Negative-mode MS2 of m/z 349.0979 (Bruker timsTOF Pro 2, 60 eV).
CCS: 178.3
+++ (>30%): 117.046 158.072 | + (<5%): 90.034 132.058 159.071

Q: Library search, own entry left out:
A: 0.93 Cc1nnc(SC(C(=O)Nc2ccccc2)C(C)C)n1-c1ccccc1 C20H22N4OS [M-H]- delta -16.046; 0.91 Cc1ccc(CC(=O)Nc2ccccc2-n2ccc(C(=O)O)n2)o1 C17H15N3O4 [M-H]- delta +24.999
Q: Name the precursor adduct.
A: [M-H]-
Q: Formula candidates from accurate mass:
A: C15H18N4O4S (+0.9 ppm), C14H16FN6O2P (-1.3 ppm), C17H16F2N2O4 (-7.5 ppm), C17H22ClF3S (-8.9 ppm), C10H22ClF2N4O3P (-9.8 ppm); 101 CHNOPSFCl formulas within 10 ppm
Q: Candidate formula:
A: C15H18N4O4S
Q: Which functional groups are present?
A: carboxylic acid, sulfonamide, pyridine, pyrrolidine, pyrazole
Q: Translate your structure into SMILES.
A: Cc1c(S(=O)(=O)N2CCCC2(C)C(=O)O)cnn1-c1ccccn1
